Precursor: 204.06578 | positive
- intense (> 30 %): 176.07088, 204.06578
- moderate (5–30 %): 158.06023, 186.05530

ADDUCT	[M+H]+
NEUTRAL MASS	203.0582
FORMULA	C11H9NO3
FRAGMENTS	186.05530 C11H8NO2+, 176.07088 C10H10NO2+, 158.06023 C10H8NO+
NEUTRAL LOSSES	H2O (water) to 186.05530, CO (carbon monoxide) to 176.07088, CH2O2 (formic acid (or H2O + CO)) to 158.06023
RDBE	8
SMILES	Cc1c(C(=O)O)[nH]c(=O)c2ccccc12
INSTRUMENT	Orbitrap ID-X
COLLISION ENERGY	20% (normalized)
